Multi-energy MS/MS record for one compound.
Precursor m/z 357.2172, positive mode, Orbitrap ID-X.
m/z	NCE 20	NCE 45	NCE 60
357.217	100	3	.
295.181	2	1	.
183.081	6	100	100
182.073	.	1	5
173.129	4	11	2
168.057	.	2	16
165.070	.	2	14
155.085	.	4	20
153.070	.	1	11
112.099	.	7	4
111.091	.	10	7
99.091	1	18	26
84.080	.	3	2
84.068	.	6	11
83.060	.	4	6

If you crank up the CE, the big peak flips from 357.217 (C21H29N2O3+) to 183.081 (C13H11O+).
Anyone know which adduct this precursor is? [M+H]+. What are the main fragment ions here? 183.081 C13H11O+; 173.129 C8H17N2O2+; 168.057 C12H8O+; 165.070 C13H9+; 155.085 C12H11+; 153.070 C12H9+; 111.091 C6H11N2+; 99.091 C5H11N2+. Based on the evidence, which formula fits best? C21H28N2O3. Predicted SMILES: OCCOCCN1CCN(Cc2cccc(Oc3ccccc3)c2)CC1.
